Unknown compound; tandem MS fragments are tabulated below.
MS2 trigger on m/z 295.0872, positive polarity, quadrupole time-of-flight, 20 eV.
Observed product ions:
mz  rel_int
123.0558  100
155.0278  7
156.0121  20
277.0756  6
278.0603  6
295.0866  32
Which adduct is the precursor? [M+H]+. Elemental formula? C12H14N4O3S. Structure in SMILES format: Cc1nc(CNC(=O)c2cc(C)n(C)n2)sc1C(=O)O.
